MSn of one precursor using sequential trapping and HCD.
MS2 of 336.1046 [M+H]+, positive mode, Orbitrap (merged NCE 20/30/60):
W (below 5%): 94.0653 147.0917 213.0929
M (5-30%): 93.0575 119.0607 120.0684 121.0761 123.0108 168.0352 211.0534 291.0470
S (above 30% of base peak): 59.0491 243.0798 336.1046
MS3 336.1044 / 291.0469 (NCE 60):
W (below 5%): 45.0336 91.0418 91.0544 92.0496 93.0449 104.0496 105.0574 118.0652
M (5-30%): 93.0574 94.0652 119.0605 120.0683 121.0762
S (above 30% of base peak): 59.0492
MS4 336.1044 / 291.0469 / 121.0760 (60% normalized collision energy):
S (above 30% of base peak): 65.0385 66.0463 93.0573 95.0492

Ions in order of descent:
C12H22N3O4S2+, minus C2H7N gives C10H15N2O4S2+
{"formula": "C12H21N3O4S2", "smiles": "CN=S(=O)(c1ccc(NS(=O)(=O)CCOC)cc1)N(C)C"}
